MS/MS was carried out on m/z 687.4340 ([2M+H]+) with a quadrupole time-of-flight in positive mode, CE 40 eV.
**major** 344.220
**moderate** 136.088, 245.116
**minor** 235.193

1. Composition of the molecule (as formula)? C17H25N7O
2. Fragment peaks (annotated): 344.220 C17H26N7O+; 245.116 C11H13N6O+; 136.088 C7H10N3+
3. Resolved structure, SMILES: CCCC1CC1NC(=O)Nc1cnn(Cc2nnc3n2CCCC3)c1
